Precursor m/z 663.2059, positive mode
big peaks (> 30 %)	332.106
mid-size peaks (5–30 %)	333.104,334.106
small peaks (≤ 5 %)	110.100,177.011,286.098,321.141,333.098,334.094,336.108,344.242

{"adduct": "[2M+H]+", "formula": "C16H17N3O3S", "fragments": "332.106 C16H18N3O3S+", "instrument": "Bruker timsTOF Pro 2", "collision_energy": "20 eV", "ccs": "251.7"}
